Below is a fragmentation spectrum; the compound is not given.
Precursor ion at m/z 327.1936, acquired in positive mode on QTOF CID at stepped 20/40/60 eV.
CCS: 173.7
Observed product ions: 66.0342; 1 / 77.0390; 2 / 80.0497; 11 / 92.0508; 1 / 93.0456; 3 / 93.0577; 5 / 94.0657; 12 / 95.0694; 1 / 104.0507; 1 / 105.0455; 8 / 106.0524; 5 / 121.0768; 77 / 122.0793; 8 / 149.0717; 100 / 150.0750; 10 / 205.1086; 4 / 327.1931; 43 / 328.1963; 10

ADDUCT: [M+H]+
PRECURSOR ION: C17H23N6O+
FRAGMENTS: 205.1086 C10H13N4O+, 149.0717 C8H9N2O+, 121.0768 C7H9N2+, 106.0524 C6H6N2+, 105.0455 C6H5N2+, 94.0657 C6H8N+, 93.0577 C6H7N+, 80.0497 C5H6N+
FORMULA: C17H22N6O
RDBE: 10
GROUPS: amide; aniline nitrogen; pyrazole
SMILES: Cn1ncc(C(=O)N2CCCN(c3cccnn3)CC2)c1C1CC1
